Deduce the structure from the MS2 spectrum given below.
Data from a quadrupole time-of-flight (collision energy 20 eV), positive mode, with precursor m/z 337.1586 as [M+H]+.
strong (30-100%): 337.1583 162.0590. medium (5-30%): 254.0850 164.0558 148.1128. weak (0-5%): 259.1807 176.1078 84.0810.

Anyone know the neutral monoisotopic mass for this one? 336.1508. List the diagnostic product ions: 84.0810 = tetrahydropyridinium (piperidine type). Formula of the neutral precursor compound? C17H24N2O3S. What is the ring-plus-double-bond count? 7. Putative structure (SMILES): CS(=O)(=O)N1CCCCC1C(=O)N1CCC(c2ccccc2)C1.
